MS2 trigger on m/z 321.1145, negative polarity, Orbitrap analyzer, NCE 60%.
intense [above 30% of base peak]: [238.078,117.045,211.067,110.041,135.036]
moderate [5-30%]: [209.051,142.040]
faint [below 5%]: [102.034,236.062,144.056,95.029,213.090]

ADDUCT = [M-H]-
NEUTRAL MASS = 322.1230
PRECURSOR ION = C18H14FN4O-
FORMULA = C18H15FN4O
GROUPS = amide, aniline nitrogen, benzene ring, pyrimidine, aryl fluoride
SMILES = O=C(NC1CC1)c1nc(Nc2ccc(F)cc2)c2ccccc2n1
NAME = N-cyclopropyl-4-[(4-fluorophenyl)amino]quinazoline-2-carboxamide
